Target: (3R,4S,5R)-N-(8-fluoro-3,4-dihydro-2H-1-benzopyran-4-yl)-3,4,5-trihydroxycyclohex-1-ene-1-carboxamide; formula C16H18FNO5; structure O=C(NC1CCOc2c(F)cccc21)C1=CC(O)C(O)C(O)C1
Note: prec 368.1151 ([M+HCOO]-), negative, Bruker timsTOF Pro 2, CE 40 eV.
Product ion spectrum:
81.0347[19.7%]; 85.0298[7.6%]; 93.0346[14.0%]; 98.0248[12.8%]; 111.0251[34.9%]; 111.0450[62.3%]; 136.0403[15.7%]; 138.0359[34.3%]; 146.0249[66.3%]; 164.0517[88.1%]; 166.0673[13.8%]; 205.0668[10.1%]; 220.0415[11.6%]; 248.0726[35.6%]; 258.0567[10.4%]; 286.0878[100.0%]
